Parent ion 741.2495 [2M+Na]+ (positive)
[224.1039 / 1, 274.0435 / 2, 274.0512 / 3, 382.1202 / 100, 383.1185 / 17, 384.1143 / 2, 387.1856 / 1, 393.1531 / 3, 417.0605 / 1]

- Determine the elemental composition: C18H21N3O3S
- Precursor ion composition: C36H42N6NaO6S2+
- Best-matching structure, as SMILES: COc1ccsc1C(=O)N1CCCC(C(=O)Nc2ccc(C)cn2)C1
- Which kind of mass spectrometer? Bruker timsTOF Pro 2
- Collision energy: 60 eV
- CCS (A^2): 257.9
